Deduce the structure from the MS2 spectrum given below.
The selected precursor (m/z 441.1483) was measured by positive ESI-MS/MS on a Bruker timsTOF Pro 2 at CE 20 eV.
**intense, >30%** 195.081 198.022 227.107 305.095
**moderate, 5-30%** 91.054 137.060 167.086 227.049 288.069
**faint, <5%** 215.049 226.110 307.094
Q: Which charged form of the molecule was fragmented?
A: [M+H]+
Q: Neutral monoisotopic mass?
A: 440.1406
Q: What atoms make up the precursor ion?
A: C23H25N2O5S+
Q: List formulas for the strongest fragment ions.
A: 305.095 C15H17N2O3S+, 288.069 C15H14NO3S+, 227.107 C15H15O2+, 198.022 C8H8NO3S+, 195.081 C14H11O+
Q: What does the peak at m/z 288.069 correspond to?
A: C15H14NO3S+
Q: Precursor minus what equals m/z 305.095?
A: C8H8O2
Q: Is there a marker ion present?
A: 91.054 = benzyl/tropylium
Q: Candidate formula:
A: C23H24N2O5S
Q: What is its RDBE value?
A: 13
Q: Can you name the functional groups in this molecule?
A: amide, methoxy, aniline nitrogen, sulfonamide, benzene ring
Q: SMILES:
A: COc1cc(CNC(=O)c2ccccc2NS(C)(=O)=O)ccc1OCc1ccccc1
